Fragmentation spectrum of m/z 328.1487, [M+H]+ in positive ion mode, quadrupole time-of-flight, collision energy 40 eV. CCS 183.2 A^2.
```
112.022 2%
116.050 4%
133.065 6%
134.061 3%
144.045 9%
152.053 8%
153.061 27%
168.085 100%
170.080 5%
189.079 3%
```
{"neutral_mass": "327.1405", "formula": "C18H21N3OS", "fragments": "168.085 C9H14NS+, 153.061 C8H11NS+, 152.053 C8H10NS+, 144.045 C9H6NO+, 133.065 C9H9O+", "smiles": "CC(NC(=O)c1cccc(CC#N)c1)c1nc(C(C)(C)C)cs1", "name": "N-[1-(4-tert-butyl-1,3-thiazol-2-yl)ethyl]-3-(cyanomethyl)benzamide"}
